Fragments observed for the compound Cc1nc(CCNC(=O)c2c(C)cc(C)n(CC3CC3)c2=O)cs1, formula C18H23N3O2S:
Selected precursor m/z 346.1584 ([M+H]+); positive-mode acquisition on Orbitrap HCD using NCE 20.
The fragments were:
1) {126.0370, 12}
2) {150.0551, 4}
3) {204.1018, 100}
4) {221.1285, 11}
5) {292.1114, 3}
6) {328.1475, 3}
7) {346.1580, 59}
